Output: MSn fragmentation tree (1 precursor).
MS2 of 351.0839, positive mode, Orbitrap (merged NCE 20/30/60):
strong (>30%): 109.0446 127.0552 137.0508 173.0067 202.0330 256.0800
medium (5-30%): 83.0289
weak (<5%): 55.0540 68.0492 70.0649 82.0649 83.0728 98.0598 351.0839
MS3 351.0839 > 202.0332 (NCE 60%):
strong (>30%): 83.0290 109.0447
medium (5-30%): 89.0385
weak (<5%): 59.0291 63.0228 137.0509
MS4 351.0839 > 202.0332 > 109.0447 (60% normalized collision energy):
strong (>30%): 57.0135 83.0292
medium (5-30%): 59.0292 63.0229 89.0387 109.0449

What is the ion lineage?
C13H20FN2O4S2+ -(C5H11NO2S)-> C8H9FNO2S+ -(CH3NO2S)-> C7H6F+
- Ion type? [M+H]+
- What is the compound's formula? C13H19FN2O4S2
- Assigned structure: O=S(C)(=O)NC1CCCN(S(=O)(=O)c2ccc(C)c(F)c2)C1
